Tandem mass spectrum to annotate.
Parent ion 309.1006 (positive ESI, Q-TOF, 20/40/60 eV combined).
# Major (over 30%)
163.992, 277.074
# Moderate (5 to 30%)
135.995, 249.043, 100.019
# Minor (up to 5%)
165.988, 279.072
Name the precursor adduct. [M+H]+. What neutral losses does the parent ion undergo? CH4O (methanol) to 277.074. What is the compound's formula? C15H17ClN2O3. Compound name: 4-chloro-3-[3-(2-methoxyethyl)morpholine-4-carbonyl]benzonitrile. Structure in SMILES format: COCCC1COCCN1C(=O)c1cc(C#N)ccc1Cl.
